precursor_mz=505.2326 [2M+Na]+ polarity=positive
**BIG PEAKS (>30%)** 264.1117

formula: C14H15N3O
fragments: 264.1117 C14H15N3NaO+
instrument: Bruker timsTOF Pro 2
collision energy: stepped 20/40/60 eV
ccs: 216.2
